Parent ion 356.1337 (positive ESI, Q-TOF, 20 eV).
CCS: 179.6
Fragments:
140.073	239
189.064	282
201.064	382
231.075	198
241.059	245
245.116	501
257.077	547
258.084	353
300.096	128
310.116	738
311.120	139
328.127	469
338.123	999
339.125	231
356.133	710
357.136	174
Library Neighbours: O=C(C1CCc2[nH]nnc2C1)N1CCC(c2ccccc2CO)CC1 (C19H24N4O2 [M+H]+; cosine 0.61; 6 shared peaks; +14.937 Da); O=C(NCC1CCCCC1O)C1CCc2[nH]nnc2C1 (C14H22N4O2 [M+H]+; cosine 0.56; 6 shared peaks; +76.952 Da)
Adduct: [M+H]+
Formula: C15H16F3N5O2
Smiles: N(C(=O)c1cn(C2CCOC2)nn1)c1ccccc1NCC(F)(F)F
